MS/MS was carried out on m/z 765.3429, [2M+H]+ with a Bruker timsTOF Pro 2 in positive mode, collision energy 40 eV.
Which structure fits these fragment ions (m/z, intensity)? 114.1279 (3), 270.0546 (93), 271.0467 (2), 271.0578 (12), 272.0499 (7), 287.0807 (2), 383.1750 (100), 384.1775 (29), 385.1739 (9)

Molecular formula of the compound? C17H26N4O4S. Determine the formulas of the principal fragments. 383.1750 C17H27N4O4S+, 270.0546 C10H12N3O4S+. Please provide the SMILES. CC1CCC(NC(=O)Cn2cnc3c(c2=O)CCN(S(C)(=O)=O)C3)CC1.
